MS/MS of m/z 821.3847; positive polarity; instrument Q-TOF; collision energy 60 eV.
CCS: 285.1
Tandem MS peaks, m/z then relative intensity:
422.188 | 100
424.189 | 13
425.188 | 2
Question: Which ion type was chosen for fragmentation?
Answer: [2M+Na]+
Question: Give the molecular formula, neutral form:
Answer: C22H29N3O2S
